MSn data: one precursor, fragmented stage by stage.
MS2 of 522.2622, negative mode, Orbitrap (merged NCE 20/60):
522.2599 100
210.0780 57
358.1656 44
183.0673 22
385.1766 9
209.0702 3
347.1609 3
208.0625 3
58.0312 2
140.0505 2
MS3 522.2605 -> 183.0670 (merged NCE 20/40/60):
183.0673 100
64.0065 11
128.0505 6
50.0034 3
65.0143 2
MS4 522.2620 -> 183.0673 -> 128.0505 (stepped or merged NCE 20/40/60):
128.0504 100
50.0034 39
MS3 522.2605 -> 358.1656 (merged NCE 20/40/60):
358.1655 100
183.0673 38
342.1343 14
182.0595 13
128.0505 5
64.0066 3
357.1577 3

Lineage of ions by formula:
C30H32N7O2- -(C20H25N3O2)-> C10H7N4- -(CHN3)-> C9H6N-
Q: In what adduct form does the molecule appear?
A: [M-H]-
Q: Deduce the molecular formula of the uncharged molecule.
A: C30H33N7O2
Q: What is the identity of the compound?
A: Discontinued See A191400
Q: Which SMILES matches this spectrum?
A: C=CC(=O)N1CCCC(n2nc(-c3cccc(C(=O)Nc4ccc(C(C)C)c(C)c4)c3)c3c(N)ncnc32)C1
